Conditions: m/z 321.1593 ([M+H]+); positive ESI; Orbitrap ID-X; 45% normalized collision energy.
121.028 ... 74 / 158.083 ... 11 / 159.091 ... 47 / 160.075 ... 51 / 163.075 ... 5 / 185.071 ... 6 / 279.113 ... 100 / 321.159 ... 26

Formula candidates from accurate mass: C10H18F2N8O2 (-0.2 ppm), C20H20N2O2 (-1.4 ppm), C9H22F2N4O6 (+4.0 ppm); 18 CHNOPSFCl formulas within 5 ppm
What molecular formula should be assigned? C20H20N2O2
Assigned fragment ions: 279.113 C17H15N2O2+; 185.071 C11H9N2O+; 163.075 C10H11O2+; 160.075 C10H10NO+; 159.091 C10H11N2+; 158.083 C10H10N2+; 121.028 C7H5O2+
Which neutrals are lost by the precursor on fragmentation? C3H6 (propene) to 279.113
Translate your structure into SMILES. Cc1ccc2c(NC(=O)c3ccc(OC(C)C)cc3)cccc2n1
Name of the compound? 4-isopropoxy-N-(2-methylquinolin-5-yl)benzamide
